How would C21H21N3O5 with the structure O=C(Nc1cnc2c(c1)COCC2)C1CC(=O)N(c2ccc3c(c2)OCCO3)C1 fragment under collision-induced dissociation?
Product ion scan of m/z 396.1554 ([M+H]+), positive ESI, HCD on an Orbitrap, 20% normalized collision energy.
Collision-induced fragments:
       m/z          I assignment
   164.071         13  C9H10NO2+
   205.097          7 C11H13N2O2+
   233.092        100 C12H13N2O3+
   245.092          3 C13H13N2O3+
   396.155         94 C21H22N3O5+
